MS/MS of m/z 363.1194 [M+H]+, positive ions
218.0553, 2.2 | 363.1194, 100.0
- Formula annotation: C16H16F2N6S
- Can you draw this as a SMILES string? CSc1nc(C(F)F)cc(N2CCN(c3ccc(C#N)nc3)CC2)n1
- Common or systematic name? 5-{4-[6-(difluoromethyl)-2-(methylsulfanyl)pyrimidin-4-yl]piperazin-1-yl}pyridine-2-carbonitrile
- Instrument: Orbitrap ID-X
- CE: NCE 20%
